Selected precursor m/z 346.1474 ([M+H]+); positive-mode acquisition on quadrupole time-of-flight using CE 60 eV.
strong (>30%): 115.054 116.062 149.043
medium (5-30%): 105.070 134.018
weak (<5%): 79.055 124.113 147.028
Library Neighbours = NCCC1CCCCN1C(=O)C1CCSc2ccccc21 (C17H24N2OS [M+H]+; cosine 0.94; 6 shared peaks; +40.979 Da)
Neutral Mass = 345.1399
Formula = C19H23NO3S
Fragments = 149.043 C9H9S+, 134.018 C8H6S+, 116.062 C9H8+, 115.054 C9H7+, 105.070 C8H9+
Smiles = O=C(O)C1CCN(C(=O)C2CCSc3ccccc32)C2CCCC12
Name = 1-(3,4-dihydro-2H-1-benzothiopyran-4-carbonyl)-octahydro-1H-cyclopenta[b]pyridine-4-carboxylic acid
